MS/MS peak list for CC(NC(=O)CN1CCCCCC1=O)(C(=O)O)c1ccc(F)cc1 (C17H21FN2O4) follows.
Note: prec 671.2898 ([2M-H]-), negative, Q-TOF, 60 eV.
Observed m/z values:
TALL [over 30%]: m/z 126.092 [C7H12NO-]
MEDIUM [5 to 30%]: m/z 124.079, 195.094 [C10H12FN2O-]
SHORT [up to 5%]: m/z 95.049 [C6H7O-], 195.114 [C10H15N2O2-]
CCS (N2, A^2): 248.4
